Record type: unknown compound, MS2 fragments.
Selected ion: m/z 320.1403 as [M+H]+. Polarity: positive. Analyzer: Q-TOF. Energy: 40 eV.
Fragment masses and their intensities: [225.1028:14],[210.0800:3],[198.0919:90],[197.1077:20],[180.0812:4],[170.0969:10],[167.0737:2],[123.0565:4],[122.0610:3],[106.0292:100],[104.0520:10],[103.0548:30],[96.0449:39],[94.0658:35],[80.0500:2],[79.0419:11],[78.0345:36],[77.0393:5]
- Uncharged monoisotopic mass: 319.1321
- Annotation, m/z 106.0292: C6H4NO+
- Which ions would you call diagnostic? 77.0393 = phenyl
- Proposed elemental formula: C19H17N3O2
- Index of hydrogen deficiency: 13
- Proposed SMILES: O=C(NC(Cn1ccccc1=O)c1ccccc1)c1ccncc1
